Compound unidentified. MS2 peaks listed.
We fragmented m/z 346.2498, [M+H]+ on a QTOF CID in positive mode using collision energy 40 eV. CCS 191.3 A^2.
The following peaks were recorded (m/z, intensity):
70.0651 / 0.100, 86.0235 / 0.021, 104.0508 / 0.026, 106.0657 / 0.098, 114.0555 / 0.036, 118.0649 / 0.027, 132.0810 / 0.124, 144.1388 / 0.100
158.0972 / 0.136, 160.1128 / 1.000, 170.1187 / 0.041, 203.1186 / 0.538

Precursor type [M+H]+; M(neutral) = 346.2498 - 1.0073 = 345.2425 Da.
A 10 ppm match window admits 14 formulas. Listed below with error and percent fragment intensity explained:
C20H31N3O2 +2.6 ppm, 99%
C10H29F2N9O2 +3.8 ppm, 34%
C15H32ClN7 +5.1 ppm, 28%
C13H28FN9O +7.1 ppm, 17%
C25H31N -9.1 ppm, 66%
The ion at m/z 203.1186 discriminates the candidates: C20H31N3O2 gives C12H15N2O+, while C25H31N offers no subformula.
Most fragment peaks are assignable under C20H31N3O2, so it is kept (+2.6 ppm, RDBE 7).
With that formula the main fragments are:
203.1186 C12H15N2O+, loss of C8H17NO
160.1128 C11H14N+, loss of C9H18N2O2
158.0972 C11H12N+, loss of C9H20N2O2
144.1388 C8H18NO+, loss of C12H14N2O
132.0810 C9H10N+, loss of C11H22N2O2
106.0657 C7H8N+, loss of C13H24N2O2
70.0651 C4H8N+, loss of C16H24N2O2; pyrrolinium (proline/pyrrolidine immonium)
Pieces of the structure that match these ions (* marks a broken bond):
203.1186 *C(=O)NC1CCN(c2ccccc2)CC1
160.1128 *C1CCN(c2ccccc2)CC1
158.0972 *C1CCN(c2ccccc2)CC1
144.1388 *N1CCC(OCC(C)C)C1
Verdict: 3-(2-methylpropoxy)-N-(1-phenylpiperidin-4-yl)pyrrolidine-1-carboxamide, formula C20H31N3O2, SMILES CC(C)COC1CCN(C(=O)NC2CCN(c3ccccc3)CC2)C1.
